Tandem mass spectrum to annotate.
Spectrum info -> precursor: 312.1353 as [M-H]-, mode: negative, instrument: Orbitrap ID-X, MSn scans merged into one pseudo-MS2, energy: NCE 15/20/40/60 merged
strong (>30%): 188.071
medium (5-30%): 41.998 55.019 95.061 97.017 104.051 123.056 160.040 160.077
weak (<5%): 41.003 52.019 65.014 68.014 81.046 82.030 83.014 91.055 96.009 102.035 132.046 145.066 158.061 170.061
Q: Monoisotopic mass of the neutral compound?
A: 313.1426
Q: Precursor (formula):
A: C17H18N3O3-
Q: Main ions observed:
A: 188.071 C11H10NO2-; 160.077 C10H10NO-; 55.019 C3H3O-
Q: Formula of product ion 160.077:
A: C10H10NO-
Q: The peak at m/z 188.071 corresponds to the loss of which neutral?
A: C6H8N2O
Q: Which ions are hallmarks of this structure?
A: 41.998 = cyanate
Q: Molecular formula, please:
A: C17H19N3O3
Q: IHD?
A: 10
Q: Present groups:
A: amide; benzene ring; furan
Q: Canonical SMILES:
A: CC(=NNC(=O)CCC(=O)NCc1ccccc1)c1ccco1
